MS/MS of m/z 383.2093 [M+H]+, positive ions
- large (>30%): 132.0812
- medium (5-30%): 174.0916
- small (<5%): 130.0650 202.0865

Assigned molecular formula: C21H26N4O3. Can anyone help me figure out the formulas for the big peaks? 174.0916 C11H12NO+; 132.0812 C9H10N+; 130.0650 C9H8N+. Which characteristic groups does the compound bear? amide, tertiary amine, benzene ring, piperazine. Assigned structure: c1(C)cc(CN2CCN(C(=O)C3Cc4ccccc4CN3C(C)=O)CC2)on1. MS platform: Bruker timsTOF Pro 2. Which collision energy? 40 eV.
